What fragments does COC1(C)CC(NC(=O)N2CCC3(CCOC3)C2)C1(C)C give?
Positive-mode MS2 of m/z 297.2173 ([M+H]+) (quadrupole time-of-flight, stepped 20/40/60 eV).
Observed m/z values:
major: 95.086 [C7H11+]	297.218 [C16H29N2O3+] | moderate: 67.055 [C5H7+]	93.071 [C7H9+]	101.097 [C6H13O+]	127.113 [C8H15O+]	128.108 [C7H14NO+]	154.087 [C8H12NO2+]
CCS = 177.4
